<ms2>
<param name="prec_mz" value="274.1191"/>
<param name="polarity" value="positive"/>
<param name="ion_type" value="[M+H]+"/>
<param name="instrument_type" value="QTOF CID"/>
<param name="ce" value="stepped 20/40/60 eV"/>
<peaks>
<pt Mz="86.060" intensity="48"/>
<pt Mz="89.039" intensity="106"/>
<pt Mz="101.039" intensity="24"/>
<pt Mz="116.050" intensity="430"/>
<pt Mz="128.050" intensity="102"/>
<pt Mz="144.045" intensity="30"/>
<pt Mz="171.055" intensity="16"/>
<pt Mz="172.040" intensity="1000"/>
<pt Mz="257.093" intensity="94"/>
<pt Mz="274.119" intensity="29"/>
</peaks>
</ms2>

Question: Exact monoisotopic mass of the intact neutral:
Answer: 273.1113
Question: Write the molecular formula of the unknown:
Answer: C14H15N3O3
Question: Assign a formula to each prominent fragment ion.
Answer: 257.093 C14H13N2O3+, 172.040 C10H6NO2+, 128.050 C9H6N+, 116.050 C8H6N+, 86.060 C4H8NO+
Question: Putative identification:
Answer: 4-[(2-oxo-1,2-dihydroquinolin-3-yl)formamido]butanamide
Question: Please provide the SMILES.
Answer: O=C(N)CCCNC(=O)c1cc2ccccc2[nH]c1=O
